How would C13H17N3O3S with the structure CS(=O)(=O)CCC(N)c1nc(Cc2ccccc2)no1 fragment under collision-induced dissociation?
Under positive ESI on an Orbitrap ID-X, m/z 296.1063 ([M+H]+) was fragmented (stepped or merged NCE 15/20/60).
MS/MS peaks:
LARGE (30-100%): 56.0492 [C3H6N+] 136.0422 [C4H10NO2S+]. MEDIUM (5-30%): 91.0538 [C7H7+] 296.1064 [C13H18N3O3S+]. SMALL (0-5%): 106.0647 133.0756 [C8H9N2+] 161.0706 [C9H9N2O+].
